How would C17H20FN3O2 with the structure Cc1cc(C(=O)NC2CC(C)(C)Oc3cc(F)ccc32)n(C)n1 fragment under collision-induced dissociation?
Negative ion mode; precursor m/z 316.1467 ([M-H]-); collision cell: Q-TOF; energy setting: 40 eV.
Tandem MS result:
strong (>30%): 136.021 260.084
medium (5-30%): 81.047 95.061 111.026 152.052 176.051 217.078 233.073
weak (<5%): 124.050 138.035
Collision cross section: 181.0
